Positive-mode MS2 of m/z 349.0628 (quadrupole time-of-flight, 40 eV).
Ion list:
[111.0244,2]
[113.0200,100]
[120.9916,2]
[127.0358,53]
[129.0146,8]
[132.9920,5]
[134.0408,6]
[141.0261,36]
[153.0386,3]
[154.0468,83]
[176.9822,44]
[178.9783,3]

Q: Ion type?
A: [M+H]+
Q: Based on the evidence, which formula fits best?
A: C14H12F4N2O2S
Q: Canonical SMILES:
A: NC(CNS(=O)(=O)c1cccc(F)c1F)c1ccc(F)cc1F
Q: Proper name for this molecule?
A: N-[2-amino-2-(2,4-difluorophenyl)ethyl]-2,3-difluorobenzene-1-sulfonamide
